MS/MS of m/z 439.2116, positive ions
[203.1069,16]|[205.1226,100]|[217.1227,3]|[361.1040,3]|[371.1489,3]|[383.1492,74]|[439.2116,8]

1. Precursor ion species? [M+H]+
2. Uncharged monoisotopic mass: 438.2042
3. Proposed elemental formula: C26H30O6
4. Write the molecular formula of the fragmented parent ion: C26H31O6+
5. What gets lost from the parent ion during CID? C4H8 (butene) to 383.1492
6. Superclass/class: Isoflavonoids / O-methylated isoflavonoids
7. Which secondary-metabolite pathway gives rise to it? Shikimates and Phenylpropanoids / Isoflavonoids / Isoflavanones
8. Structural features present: ketone, phenol, methoxy, benzene ring, prenyl
9. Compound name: Tomentosanol A
10. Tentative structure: C(C)(C)=CCc1c(O)cc2c(c1O)C(=O)C(c1cc(C(C)(C)C=C)c(O)cc1OC)CO2
11. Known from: Sophora tonkinensis, Sophora tomentosa
12. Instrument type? Orbitrap ID-X
13. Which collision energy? NCE 20%
